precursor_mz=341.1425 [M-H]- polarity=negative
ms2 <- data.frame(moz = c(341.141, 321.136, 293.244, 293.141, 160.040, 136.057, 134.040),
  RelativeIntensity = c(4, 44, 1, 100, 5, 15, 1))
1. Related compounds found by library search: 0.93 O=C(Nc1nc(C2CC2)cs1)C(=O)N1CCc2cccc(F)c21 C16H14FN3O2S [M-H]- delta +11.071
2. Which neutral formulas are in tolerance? C19H23N2O2P (+0.2 ppm), C18H19FN4O2 (+1.7 ppm), C10H26N6O3S2 (-2.9 ppm), C17H23FO6 (+5.6 ppm), C16H18F4N4 (+8.8 ppm); 55 CHNOPSFCl formulas within 10 ppm
3. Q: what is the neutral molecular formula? C18H19FN4O2
4. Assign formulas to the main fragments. 321.136 C18H17N4O2-, 293.141 C17H17N4O-, 160.040 C9H6NO2-, 136.057 C8H7FN-
5. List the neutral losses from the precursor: FH (hydrogen fluoride) to 321.136
6. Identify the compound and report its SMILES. CC(C)(C)c1ncc(NC(=O)C(=O)N2CCc3cccc(F)c32)cn1
7. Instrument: Bruker timsTOF Pro 2
8. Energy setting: 20 eV
9. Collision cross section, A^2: 191.2
